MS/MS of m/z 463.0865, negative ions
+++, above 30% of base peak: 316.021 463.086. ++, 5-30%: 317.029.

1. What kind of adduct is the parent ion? [M-H]-
2. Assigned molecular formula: C21H20O12
3. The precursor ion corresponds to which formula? C21H19O12-
4. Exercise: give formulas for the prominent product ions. 317.029 C15H9O8-, 316.021 C15H8O8-
5. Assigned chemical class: Flavonoid glycosides
6. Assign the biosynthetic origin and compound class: Shikimates and Phenylpropanoids > Flavonoids > Flavonols
7. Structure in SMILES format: CC1OC(Oc2c(-c3cc(O)c(O)c(O)c3)oc3cc(O)cc(O)c3c2=O)C(O)C(O)C1O
8. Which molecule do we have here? Myricitrin
9. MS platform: Orbitrap ID-X
10. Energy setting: NCE 20%
